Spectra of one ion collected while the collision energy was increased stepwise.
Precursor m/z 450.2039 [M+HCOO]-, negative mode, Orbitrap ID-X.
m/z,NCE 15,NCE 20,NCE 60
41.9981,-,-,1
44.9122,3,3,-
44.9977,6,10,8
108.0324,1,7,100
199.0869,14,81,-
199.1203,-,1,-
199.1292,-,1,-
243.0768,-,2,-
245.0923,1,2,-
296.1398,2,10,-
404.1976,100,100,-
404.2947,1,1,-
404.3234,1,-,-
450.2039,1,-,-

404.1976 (C24H26N3O3-) is most intense at low collision energy but is overtaken by 108.0324 (C5H4N2O-) at high collision energy.
FRAGMENTS	404.1976 C24H26N3O3-; 199.0869 C12H11N2O-; 108.0324 C5H4N2O-
FORMULA	C24H27N3O3
SMILES	c1ccc(Cn2cc(NC(=O)NC(C)(C)COCc3ccccc3)ccc2=O)cc1
